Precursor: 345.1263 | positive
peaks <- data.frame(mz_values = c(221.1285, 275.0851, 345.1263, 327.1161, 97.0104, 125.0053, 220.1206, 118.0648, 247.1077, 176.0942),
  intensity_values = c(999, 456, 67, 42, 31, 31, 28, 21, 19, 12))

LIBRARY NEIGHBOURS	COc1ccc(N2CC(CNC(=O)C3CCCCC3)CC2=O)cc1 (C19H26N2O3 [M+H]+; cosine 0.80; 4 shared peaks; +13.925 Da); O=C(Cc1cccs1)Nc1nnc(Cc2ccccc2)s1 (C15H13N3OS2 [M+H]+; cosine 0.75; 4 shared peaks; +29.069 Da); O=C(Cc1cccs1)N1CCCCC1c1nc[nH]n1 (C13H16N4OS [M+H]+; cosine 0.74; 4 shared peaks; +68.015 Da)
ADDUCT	[M+H]+
NEUTRAL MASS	344.1195
FORMULA	C18H20N2O3S
NEUTRAL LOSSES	H2O (water) to 327.1161
SMILES	CN1C(=O)C(C)(C)COc2ccc(NC(=O)Cc3cccs3)cc21
INSTRUMENT	Orbitrap ID-X
COLLISION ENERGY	20% (normalized)
